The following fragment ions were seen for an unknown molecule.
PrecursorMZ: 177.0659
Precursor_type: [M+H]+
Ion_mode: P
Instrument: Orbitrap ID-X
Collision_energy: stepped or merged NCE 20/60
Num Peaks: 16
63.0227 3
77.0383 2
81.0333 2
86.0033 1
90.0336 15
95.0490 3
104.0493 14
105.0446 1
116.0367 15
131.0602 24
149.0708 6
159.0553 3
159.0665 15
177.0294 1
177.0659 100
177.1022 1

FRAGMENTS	149.0708 C8H9N2O+, 131.0602 C8H7N2+, 116.0367 C7H4N2+
FORMULA	C9H8N2O2
RDBE	7
GROUPS	carboxylic acid; benzene ring; imidazole
SMILES	O=C(O)c1cccc2c1ncn2C
